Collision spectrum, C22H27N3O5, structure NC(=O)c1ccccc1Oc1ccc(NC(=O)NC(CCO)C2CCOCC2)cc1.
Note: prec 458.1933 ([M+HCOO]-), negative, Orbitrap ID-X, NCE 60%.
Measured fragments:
41.9980 (0.95) 44.9977 (0.14) 93.0341 (1.00)
107.0372 (0.59) 110.0606 (0.13) 120.0451 (0.71)
133.0404 (0.21) 139.0761 (0.30) 140.0713 (0.41)
184.0764 (0.33) 209.0716 (0.28) 227.0826 (0.93)
